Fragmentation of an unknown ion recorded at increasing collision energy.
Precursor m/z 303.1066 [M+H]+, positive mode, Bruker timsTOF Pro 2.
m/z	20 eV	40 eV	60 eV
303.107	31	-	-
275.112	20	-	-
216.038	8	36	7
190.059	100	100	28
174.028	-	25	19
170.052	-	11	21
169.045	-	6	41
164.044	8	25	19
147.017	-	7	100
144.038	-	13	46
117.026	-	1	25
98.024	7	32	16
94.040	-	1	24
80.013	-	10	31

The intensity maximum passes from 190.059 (C7H7F3N3+) at low energy to 147.017 (C5H2F3N2+) at high energy.
Question: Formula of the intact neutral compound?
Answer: C12H13F3N4O2
Question: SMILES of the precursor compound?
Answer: CC(C)N1C(=O)CC(Nc2nccc(C(F)(F)F)n2)C1=O
